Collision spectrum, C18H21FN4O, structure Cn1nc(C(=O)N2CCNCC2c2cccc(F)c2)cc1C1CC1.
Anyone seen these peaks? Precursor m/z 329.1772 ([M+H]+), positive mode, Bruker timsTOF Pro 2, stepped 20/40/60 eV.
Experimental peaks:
- abundant, over 30%: 149.072 [C8H9N2O+]; 192.114 [C10H14N3O+]; 329.178 [C18H22FN4O+]
- less abundant, 5 to 30%: 80.050; 312.151 [C18H19FN3O+]
- low abundance, up to 5%: 81.046; 94.066; 109.045 [C7H6F+]; 123.092; 164.085; 207.093 [C11H12FN2O+]; 311.167 [C18H20FN4+]
Ion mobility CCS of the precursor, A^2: 188.6
